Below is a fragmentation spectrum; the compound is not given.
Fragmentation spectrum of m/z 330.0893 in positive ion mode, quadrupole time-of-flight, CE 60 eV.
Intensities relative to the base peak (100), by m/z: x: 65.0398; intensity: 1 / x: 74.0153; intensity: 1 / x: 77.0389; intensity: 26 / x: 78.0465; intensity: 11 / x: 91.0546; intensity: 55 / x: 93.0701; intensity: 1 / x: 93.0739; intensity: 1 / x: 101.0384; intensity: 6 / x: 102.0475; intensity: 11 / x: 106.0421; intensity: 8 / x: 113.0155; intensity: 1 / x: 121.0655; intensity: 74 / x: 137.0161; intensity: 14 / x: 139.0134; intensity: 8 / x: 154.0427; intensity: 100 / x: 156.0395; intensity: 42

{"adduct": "[M+H-NH3]+", "formula": "C18H19ClN2O3", "smiles": "c1cc(Cl)cc(C(C)(NC(=O)Cc2cccc(OC)c2)C(N)=O)c1"}
